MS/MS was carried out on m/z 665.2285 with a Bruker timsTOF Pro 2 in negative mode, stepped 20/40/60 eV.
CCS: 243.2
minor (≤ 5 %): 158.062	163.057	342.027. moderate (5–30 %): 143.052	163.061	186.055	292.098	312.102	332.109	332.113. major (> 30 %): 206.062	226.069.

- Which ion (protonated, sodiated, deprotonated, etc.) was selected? [2M-H]-
- What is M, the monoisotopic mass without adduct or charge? 333.1176
- Which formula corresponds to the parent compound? C18H17F2NO3
- Determine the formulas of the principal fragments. 292.098 C18H14NO3-, 206.062 C11H9FNO2-
- Proposed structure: O=C(NCc1ccc(O)cc1)C1Cc2ccccc2OC1C(F)F
- What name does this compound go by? rac-(2R,3R)-2-(difluoromethyl)-N-[(4-hydroxyphenyl)methyl]-3,4-dihydro-2H-1-benzopyran-3-carboxamide
